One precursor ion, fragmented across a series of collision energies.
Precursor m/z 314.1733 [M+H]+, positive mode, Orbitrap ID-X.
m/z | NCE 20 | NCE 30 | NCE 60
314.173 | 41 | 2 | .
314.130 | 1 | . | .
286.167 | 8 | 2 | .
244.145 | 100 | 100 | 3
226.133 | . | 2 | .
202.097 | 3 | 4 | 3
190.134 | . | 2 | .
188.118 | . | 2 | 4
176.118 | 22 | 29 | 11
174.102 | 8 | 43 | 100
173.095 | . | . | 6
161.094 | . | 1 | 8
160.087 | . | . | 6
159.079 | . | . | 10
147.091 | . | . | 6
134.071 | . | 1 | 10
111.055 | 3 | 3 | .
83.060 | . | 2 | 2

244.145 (C14H18N3O+) rules the low-energy spectrum, and 174.102 (C10H12N3+) rules the high-energy one.
Q: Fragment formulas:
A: 244.145 C14H18N3O+, 176.118 C10H14N3+, 174.102 C10H12N3+, 134.071 C7H8N3+
Q: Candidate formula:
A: C15H19N7O
Q: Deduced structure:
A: CC(C)c1nc2ccc(NC(=O)CCCn3cnnn3)cc2[nH]1
